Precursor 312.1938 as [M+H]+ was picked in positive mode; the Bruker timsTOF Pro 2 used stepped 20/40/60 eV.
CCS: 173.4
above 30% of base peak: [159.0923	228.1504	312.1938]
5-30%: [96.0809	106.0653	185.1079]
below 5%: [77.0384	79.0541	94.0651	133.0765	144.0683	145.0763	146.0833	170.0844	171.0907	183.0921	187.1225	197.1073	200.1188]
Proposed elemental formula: C16H21N7. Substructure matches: tertiary amine; benzene ring; piperidine; imidazole. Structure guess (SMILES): Cc1ccc2[nH]c(C3CCCN(Cc4nnnn4C)C3)nc2c1. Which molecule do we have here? 5-methyl-2-{1-[(1-methyl-1H-1,2,3,4-tetrazol-5-yl)methyl]piperidin-3-yl}-1H-1,3-benzodiazole.
